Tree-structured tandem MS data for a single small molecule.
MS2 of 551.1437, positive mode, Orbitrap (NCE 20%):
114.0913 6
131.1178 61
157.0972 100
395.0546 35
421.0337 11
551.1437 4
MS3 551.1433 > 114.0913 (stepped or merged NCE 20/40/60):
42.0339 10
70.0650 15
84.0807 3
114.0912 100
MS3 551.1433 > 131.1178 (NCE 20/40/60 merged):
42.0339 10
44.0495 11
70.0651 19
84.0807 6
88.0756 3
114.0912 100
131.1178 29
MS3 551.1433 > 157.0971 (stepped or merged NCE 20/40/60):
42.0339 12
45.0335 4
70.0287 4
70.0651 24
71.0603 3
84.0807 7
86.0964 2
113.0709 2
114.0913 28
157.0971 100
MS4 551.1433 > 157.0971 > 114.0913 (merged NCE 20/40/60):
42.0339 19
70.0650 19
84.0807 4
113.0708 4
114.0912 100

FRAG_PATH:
C25H24FN8O2S2+ -(C19H12FN7OS2)-> C6H12NO+
C25H24FN8O2S2+ -(C19H9FN6OS2)-> C6H15N2O+
C25H24FN8O2S2+ -(C18H11FN6S2)-> C7H13N2O2+ -(CHNO)-> C6H12NO+
1. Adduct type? [M+H]+
2. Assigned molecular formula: C25H23FN8O2S2
3. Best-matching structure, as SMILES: O=C(NCCN1CCOCC1)Nc1nc2ccc(Sc3nnc4ccc(-c5ccc(F)cc5)nn34)cc2s1
